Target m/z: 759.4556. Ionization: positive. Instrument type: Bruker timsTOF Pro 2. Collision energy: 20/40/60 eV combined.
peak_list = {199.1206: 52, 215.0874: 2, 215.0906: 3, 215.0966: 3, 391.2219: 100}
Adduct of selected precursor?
[2M+Na]+
If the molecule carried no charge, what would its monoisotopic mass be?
368.2325
Neutral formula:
C20H28N6O
Major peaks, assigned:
391.2219 C20H28N6NaO+; 215.0906 C9H12N4NaO+; 199.1206 C11H16N2Na+
Structure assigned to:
3-(1-cyclohexyl-1H-1,2,4-triazol-3-yl)-1-[2-(1,2,3,4-tetrahydroisoquinolin-2-yl)ethyl]urea
What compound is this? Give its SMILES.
O=C(NCCN1CCc2ccccc2C1)Nc1ncn(C2CCCCC2)n1
